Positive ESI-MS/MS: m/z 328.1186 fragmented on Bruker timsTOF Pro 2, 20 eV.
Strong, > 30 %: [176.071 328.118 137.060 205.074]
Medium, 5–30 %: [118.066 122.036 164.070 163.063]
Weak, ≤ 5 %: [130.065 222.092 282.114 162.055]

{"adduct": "[M+H]+", "formula": "C18H17NO5", "smiles": "C(=O)(O)C1CN(C(=O)COc2ccccc2OC)c2ccccc21"}
